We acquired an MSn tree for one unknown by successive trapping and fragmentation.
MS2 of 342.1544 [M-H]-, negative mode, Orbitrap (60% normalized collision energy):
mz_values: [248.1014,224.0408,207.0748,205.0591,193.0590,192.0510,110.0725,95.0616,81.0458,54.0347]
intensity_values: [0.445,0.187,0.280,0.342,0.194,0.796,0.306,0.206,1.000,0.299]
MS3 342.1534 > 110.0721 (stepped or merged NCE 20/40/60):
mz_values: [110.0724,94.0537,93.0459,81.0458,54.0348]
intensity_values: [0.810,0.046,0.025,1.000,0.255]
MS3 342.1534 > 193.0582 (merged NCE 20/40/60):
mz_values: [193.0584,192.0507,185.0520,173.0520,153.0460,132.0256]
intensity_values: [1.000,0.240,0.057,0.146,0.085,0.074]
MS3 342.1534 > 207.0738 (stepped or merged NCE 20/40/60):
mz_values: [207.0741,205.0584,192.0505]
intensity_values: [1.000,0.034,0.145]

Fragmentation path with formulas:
C18H18F2N5- -(C13H10F2N2)-> C5H8N3-
C18H18F2N5- -(C8H11N3)-> C10H7F2N2-
C18H18F2N5- -(C7H9N3)-> C11H9F2N2-
- Top-ranked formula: C18H19F2N5
- Which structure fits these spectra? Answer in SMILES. Cc1cn[nH]c1CNC1CCc2nc(-c3ccc(F)cc3F)cn2C1
